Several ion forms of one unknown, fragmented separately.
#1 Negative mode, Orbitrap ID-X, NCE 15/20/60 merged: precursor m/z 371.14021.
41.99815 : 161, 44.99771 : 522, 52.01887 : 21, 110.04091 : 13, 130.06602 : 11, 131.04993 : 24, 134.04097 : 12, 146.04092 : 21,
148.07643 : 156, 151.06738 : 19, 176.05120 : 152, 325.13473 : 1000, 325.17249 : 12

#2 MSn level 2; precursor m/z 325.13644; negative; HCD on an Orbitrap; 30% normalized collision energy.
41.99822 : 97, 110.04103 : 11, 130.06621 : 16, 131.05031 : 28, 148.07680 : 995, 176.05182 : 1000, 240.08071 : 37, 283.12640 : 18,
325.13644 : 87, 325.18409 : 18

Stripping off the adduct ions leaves 326.1420 from 371.14021 as [M+HCOO]-; 326.1437 from 325.13644 as [M-H]-.
{"formula": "C19H19FN2O2", "fragments": "from the [M-H]- precursor, 176.05182 C10H7FNO-, 148.07680 C9H10NO-, 41.99822 CNO-", "smiles": "O=C(CCc1ccccc1)NC1CC(=O)N(c2ccc(F)cc2)C1", "name": "N-[1-(4-fluorophenyl)-5-oxopyrrolidin-3-yl]-3-phenylpropanamide"}
